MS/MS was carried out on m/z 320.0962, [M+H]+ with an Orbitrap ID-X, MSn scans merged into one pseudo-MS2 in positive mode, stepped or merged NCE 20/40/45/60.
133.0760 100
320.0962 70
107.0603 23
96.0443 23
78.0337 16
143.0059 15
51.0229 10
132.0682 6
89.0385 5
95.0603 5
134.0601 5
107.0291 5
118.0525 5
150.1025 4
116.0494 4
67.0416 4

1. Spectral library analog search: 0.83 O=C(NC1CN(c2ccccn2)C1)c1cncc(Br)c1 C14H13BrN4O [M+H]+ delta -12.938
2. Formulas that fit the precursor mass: C16H15ClFN3O (+0.5 ppm), C11H12F3N5O3 (-0.9 ppm), C14H19F2NOS2 (+4.1 ppm), C11H15ClF5N3 (+4.6 ppm); 27 CHNOPSFCl formulas within 5 ppm
3. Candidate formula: C16H15ClFN3O
4. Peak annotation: 143.0059 C7H5ClF+; 133.0760 C8H9N2+; 132.0682 C8H8N2+; 107.0603 C6H7N2+; 96.0443 C5H6NO+; 95.0603 C5H7N2+; 89.0385 C7H5+; 78.0337 C5H4N+
5. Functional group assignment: amide, benzene ring, pyridine, aryl fluoride, aryl chloride
6. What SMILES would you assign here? O=C(Cc1c(F)cccc1Cl)NC1CN(c2ccccn2)C1
